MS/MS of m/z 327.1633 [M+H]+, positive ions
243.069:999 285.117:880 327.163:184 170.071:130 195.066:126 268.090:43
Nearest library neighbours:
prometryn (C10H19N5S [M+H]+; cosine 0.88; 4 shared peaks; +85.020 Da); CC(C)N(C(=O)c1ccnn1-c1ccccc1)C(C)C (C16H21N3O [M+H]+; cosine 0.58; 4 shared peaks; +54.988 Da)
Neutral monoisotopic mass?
326.1565
Which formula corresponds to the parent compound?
C18H22N4S
List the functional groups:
nitrile; thioether; benzene ring; pyrimidine
Structure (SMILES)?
c1(C#N)c(-c2ccccc2)nc(SC)nc1N(CCC)CCC
Instrument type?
Orbitrap ID-X
Energy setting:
45% (normalized)
